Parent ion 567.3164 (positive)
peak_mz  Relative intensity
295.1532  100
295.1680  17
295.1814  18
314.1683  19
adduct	[2M+Na]+
formula	C15H20N4O
instrument	Bruker timsTOF Pro 2
collision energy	20 eV
ccs	235.3
